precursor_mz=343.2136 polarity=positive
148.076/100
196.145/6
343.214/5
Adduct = [M+H]+
Candidate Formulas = C19H26N4O2 (+2.2 ppm), C16H30ClF3N2 (+4.0 ppm), C18H30O6 (+6.1 ppm); 33 CHNOPSFCl formulas within 10 ppm
Formula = C19H26N4O2
Groups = amide; pyridine; pyrazole
Smiles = CCC(CC)n1ncc(C(=O)NC2CCOC2c2ccncc2)c1C
Instrument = Bruker timsTOF Pro 2
Collision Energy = 20 eV
Ccs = 195.4
